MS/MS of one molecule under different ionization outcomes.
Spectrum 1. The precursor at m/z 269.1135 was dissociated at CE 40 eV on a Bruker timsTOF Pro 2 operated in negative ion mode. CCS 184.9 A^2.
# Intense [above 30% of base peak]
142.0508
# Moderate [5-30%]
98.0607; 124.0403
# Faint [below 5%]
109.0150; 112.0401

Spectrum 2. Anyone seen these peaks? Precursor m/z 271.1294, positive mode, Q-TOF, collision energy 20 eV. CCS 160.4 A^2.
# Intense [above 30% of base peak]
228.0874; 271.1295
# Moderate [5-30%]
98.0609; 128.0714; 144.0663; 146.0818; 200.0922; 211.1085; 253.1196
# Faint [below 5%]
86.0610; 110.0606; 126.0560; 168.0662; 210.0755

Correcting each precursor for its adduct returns 270.1208 from 269.1135 as [M-H]-; 270.1221 from 271.1294 as [M+H]+.
{"formula": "C12H18N2O5", "fragments": "from the [M+H]+ precursor, 253.1196 C12H17N2O4+; 228.0874 C10H14NO5+; 211.1085 C10H15N2O3+; 146.0818 C6H12NO3+; 128.0714 C6H10NO2+", "smiles": "CN1CC(C(=O)N2CCOC(CC(=O)O)C2)CC1=O"}
